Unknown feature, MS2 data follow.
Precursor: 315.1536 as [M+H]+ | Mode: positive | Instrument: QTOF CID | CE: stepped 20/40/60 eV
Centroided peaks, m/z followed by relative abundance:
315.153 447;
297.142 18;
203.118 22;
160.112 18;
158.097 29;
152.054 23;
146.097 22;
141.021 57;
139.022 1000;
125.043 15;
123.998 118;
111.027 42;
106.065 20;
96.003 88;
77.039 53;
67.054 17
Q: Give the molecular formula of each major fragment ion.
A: 139.022 C7H7OS+; 123.998 C6H4OS+; 111.027 C6H7S+; 96.003 C5H4S+; 77.039 C6H5+
Q: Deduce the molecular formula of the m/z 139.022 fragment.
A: C7H7OS+
Q: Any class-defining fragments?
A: 77.039 = phenyl
Q: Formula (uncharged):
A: C18H22N2OS
Q: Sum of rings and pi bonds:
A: 9
Q: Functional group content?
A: amide, aniline nitrogen, benzene ring, pyrrolidine, thiophene
Q: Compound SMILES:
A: CCc1ccc(C(=O)NCC2CCN(c3ccccc3)C2)s1
